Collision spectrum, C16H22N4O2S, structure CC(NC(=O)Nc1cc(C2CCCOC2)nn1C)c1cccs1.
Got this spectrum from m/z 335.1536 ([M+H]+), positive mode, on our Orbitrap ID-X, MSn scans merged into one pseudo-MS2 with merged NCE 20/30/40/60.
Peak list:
S 30-100%: [111.026,136.051,182.129,208.108,335.154]
M 5-30%: [44.979,67.054,83.024,110.071,162.066,190.097,225.135]
